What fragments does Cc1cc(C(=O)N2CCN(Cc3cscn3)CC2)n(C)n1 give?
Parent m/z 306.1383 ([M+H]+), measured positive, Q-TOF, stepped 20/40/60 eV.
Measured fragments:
**intense [>30%]** 98.0065 [C4H4NS+], 123.0562 [C6H7N2O+], 306.1391 [C14H20N5OS+]
**moderate [5-30%]** 70.9954, 166.0982 [C8H12N3O+], 220.0541, 263.0965 [C12H15N4OS+]
**faint [<5%]** 141.0485 [C6H9N2S+], 192.1144 [C10H14N3O+]
Ion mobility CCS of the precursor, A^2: 177.2
